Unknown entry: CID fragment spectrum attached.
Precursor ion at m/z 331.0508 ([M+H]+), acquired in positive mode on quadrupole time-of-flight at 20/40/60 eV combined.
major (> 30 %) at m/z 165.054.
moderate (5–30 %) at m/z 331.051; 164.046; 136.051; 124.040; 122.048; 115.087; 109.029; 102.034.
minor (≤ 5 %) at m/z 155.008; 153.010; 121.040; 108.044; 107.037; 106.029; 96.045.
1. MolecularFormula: C14H10N4O4S
2. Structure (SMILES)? Cc1occc1-c1nnc(NS(=O)(=O)c2cccc(C#N)c2)o1
